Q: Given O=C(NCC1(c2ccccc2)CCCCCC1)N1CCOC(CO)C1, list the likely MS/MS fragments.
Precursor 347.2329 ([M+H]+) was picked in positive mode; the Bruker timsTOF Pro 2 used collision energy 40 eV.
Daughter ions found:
ABUNDANT: 118.0869. LESS ABUNDANT: 74.0606,88.0763,91.0549,100.0763,105.0705,144.0659. LOW ABUNDANCE: 105.0341.
